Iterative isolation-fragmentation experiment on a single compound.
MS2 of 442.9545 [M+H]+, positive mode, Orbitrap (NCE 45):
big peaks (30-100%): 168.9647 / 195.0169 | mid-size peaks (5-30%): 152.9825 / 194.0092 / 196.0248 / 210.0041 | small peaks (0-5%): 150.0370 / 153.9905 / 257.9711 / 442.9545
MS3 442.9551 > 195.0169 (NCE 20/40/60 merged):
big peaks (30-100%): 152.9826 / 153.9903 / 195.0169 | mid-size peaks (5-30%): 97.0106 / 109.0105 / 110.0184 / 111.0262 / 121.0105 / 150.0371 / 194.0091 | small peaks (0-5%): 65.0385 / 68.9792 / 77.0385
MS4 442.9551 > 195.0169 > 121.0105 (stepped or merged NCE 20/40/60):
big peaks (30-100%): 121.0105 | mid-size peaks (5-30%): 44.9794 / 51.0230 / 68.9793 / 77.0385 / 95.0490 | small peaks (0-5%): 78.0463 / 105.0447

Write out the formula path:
C16H16BrN2O2S3+ -(C7H7BrNO2S)-> C9H9NS2+
formula	C16H15BrN2O2S3
smiles	s1cc(-c2cc(S(=O)(=O)NCc3ccc(Br)cc3)c(C)s2)nc1C
name	N-[(4-bromophenyl)methyl]-2-methyl-5-(2-methyl-1,3-thiazol-4-yl)thiophene-3-sulfonamide
